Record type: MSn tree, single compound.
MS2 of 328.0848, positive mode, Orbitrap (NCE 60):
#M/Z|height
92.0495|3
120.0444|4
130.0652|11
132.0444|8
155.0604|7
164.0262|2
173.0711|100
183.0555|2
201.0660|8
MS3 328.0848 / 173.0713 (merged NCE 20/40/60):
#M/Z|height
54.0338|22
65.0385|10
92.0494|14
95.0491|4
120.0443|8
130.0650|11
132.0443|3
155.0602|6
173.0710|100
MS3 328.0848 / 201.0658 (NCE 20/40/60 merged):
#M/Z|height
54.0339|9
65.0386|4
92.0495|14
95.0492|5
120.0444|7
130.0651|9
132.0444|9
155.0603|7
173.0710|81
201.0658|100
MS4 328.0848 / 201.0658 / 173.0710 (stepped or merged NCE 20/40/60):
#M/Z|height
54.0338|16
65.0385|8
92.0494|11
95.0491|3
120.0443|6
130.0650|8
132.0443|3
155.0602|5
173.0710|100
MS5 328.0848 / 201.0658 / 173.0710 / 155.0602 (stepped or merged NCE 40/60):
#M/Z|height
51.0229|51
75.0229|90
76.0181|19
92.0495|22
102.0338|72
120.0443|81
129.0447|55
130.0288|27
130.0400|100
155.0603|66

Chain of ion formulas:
C17H15ClN3O2+, minus C7H6ClNO gives C10H9N2O+
C17H15ClN3O2+, minus C6H6ClN gives C11H9N2O2+, minus CO gives C10H9N2O+, minus H2O gives C10H7N2+
{"adduct": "[M+H]+", "formula": "C17H14ClN3O2", "smiles": "O=C(CCc1nc(=O)c2ccccc2[nH]1)Nc1cccc(Cl)c1"}
